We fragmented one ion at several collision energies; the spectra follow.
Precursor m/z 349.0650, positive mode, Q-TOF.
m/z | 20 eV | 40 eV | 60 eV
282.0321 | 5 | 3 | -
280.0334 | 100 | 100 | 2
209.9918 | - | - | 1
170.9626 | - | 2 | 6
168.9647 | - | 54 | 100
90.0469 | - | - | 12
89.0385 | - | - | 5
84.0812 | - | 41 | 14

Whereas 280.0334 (C13H15BrNO+) is the most intense fragment under gentle conditions, 168.9647 (C7H6Br+) prevails under harsh ones.
Precursor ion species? [M+H]+. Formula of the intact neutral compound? C15H17BrN4O. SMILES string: O=C(Cc1ccccc1Br)N1CCCC1Cn1ccnn1.
